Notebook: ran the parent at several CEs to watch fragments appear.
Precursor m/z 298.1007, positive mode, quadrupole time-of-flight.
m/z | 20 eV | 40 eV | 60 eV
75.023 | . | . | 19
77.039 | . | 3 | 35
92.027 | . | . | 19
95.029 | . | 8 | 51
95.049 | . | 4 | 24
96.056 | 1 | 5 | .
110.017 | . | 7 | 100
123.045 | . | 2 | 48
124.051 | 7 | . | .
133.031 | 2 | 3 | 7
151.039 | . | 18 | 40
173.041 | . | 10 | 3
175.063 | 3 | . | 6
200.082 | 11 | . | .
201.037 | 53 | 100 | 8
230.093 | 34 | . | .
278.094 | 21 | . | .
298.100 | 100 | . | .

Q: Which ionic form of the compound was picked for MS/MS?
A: [M+H]+
Q: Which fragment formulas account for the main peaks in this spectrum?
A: 278.094 C13H13FN3O3+; 201.037 C9H7F2O3+; 200.082 C11H10N3O+; 173.041 C8H7F2O2+; 151.039 C8H7O3+; 123.045 C7H7O2+; 95.049 C6H7O+; 77.039 C6H5+
Q: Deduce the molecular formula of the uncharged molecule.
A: C13H13F2N3O3
Q: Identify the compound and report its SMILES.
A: COc1ccc(C(=O)Nc2cnn(C)c2)cc1OC(F)F
